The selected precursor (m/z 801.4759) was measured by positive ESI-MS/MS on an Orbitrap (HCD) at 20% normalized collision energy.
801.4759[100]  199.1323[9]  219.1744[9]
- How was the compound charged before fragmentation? [M+Na]+
- Molecular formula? C43H70O12
- Class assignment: Phenylpropanoids and polyketides > Macrolides and analogues
- NP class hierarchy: Polyketides > Polyethers
- Substructure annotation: lactone
- Assigned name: Trinactin
- Give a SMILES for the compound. O1C2CCC1C(C)C(=O)OC(CC)CC1CCC(O1)C(C)C(=O)OC(CC)CC1CCC(O1)C(C)C(=O)OC(CC)CC1CCC(O1)C(C)C(=O)OC(C)C2
- Which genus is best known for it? Streptomyces
